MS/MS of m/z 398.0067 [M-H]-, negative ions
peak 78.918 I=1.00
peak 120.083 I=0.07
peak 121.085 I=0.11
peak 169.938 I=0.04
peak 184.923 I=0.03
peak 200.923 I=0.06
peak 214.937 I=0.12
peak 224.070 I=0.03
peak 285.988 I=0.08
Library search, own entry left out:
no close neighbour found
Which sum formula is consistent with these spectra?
C16H18BrNO4S
Exercise: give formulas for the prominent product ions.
169.938 C6H3BrO-, 120.083 C8H10N-, 78.918 Br-
Deduced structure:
COc1cc(S(=O)(=O)Nc2cccc(C)c2C)c(OC)cc1Br
Which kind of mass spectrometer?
Bruker timsTOF Pro 2
CE:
60 eV
CCS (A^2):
180.7
